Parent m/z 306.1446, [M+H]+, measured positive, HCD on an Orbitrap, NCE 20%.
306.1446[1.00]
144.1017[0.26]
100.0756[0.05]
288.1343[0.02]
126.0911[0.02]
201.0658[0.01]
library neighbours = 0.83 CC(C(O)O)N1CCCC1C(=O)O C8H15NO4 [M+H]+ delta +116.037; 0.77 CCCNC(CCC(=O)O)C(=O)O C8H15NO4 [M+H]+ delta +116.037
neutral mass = 305.1376
candidate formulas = C15H19N3O4 (-0.8 ppm), C16H20FN3S (+3.7 ppm), C8H16F5N7 (-4.6 ppm); 14 CHNOPSFCl formulas within 5 ppm
formula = C15H19N3O4
smiles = c1nnc(-c2ccc(OCC(O)CN3CCOCC3)cc2)o1
